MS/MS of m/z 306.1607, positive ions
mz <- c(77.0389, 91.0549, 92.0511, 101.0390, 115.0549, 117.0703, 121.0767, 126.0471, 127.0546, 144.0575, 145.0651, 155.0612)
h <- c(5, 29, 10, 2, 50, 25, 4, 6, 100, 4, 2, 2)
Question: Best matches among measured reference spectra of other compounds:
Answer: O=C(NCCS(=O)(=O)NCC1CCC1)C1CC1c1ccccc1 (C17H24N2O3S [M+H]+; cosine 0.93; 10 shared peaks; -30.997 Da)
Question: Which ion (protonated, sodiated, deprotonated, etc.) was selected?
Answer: [M+H]+
Question: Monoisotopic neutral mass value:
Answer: 305.1528
Question: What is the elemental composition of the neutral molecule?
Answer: C19H19N3O
Question: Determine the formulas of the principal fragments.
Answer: 127.0546 C10H7+; 117.0703 C9H9+; 115.0549 C9H7+; 92.0511 C6H6N+; 91.0549 C7H7+
Question: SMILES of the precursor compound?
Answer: N#CCCN(Cc1ccccn1)C(=O)C1CC1c1ccccc1
Question: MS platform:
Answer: Bruker timsTOF Pro 2
Question: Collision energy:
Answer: 60 eV
Question: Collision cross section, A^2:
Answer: 172.3
